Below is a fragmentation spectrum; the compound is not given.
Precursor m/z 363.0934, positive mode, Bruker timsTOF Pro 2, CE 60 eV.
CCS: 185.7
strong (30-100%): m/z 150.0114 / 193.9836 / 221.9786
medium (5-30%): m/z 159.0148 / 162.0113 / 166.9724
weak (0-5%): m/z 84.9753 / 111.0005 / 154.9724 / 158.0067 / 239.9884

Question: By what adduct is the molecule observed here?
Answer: [M+H]+
Question: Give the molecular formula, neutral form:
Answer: C18H19ClN2O2S
Question: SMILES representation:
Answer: O1CCCC2(CCN(C(=O)c3csc(-c4ccccc4Cl)n3)C2)C1
